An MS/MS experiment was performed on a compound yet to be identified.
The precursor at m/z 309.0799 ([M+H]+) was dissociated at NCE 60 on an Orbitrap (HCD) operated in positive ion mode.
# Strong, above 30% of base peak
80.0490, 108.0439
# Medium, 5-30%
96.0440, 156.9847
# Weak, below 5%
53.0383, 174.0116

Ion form [M+H]+; neutral M computed as 309.0799 - 1.0073 = 308.0726.
Taking C15H14ClFN2O2 from the 31 candidates at 5 ppm (-0.5 ppm error, RDBE 9).
Taking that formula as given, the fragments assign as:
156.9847 C7H3ClFO+, loss of C8H12N2O
108.0439 C6H6NO+, loss of C9H9ClFNO
96.0440 C5H6NO+, loss of C10H9ClFNO
80.0490 C5H6N+, loss of C10H9ClFNO2
Answer: 2-CHLORO-N-[(2-ETHOXYPYRIDIN-3-YL)METHYL]-5-FLUOROBENZAMIDE; C15H14ClFN2O2; CCOc1ncccc1CNC(=O)c1cc(F)ccc1Cl
